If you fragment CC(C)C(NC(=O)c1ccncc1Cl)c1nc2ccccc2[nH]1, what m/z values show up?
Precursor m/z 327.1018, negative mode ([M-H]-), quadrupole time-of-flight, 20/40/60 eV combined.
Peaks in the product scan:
big peaks (30-100%): 171.0930, 214.0988, 327.1024 | small peaks (0-5%): 117.0454, 142.0410, 155.0012, 186.1035
